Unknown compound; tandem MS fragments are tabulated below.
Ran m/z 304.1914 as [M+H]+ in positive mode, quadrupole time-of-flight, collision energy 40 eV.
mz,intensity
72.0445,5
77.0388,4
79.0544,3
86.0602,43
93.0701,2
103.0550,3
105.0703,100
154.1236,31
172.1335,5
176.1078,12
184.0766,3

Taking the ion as [M+H]+, the neutral mass is 304.1914 - 1.0073 = 303.1841 Da.
With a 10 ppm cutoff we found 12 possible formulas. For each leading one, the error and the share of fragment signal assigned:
C11H25N7OS 0.0 ppm, 92%
C18H25NO3 +2.2 ppm, 99%
C11H22FN7O2 +7.3 ppm, 93%
Best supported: C18H25NO3, mass error +2.2 ppm, RDBE 7.
Interpreting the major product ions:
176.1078 C11H14NO+, loss of C7H12O2
154.1236 C9H16NO+, loss of C9H10O2
105.0703 C8H9+, loss of C10H17NO3
86.0602 C4H8NO+, loss of C14H18O2
72.0445 C3H6NO+, loss of C15H20O2
Annotation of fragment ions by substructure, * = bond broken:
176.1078 *CCN(*)C(=O)Cc1ccccc1C
154.1236 *C1CCCC1C1COCCN1*
105.0703 *Cc1ccccc1C
86.0602 *C1COCCN1*
We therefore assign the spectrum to Cc1ccccc1CC(=O)N1CCOCC1C1CCCC1O, a compound of formula C18H25NO3.
